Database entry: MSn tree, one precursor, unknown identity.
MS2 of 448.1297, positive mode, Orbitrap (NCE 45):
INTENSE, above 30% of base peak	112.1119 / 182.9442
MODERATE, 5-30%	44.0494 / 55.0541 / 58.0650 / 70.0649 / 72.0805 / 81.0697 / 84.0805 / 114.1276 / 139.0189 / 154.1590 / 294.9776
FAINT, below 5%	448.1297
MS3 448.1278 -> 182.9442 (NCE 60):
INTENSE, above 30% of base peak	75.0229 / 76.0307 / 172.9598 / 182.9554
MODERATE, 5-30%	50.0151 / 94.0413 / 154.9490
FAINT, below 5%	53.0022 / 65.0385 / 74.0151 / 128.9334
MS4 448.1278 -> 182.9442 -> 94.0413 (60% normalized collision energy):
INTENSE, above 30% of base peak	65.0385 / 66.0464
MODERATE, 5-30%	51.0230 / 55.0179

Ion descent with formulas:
C23H28BrFNO2+ -(C16H24FNO)-> C7H4BrO+
ADDUCT	[M+H]+
FORMULA	C23H27BrFNO2
SMILES	O=C(c1ccc(Br)cc1)c1ccc(OCCCCCCN(C)CC=C)cc1F
NAME	Ro 48-8071
